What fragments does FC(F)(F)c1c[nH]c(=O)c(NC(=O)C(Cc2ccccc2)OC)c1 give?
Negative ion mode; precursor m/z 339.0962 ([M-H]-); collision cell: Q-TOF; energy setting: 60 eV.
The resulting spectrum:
```text
89.014 -> 22
101.007 -> 31
119.004 -> 20
134.999 -> 39
137.016 -> 33
148.025 -> 198
149.009 -> 38
157.022 -> 1000
167.007 -> 52
176.020 -> 122
177.028 -> 558
183.002 -> 80
187.013 -> 45
203.008 -> 129
212.052 -> 22
```
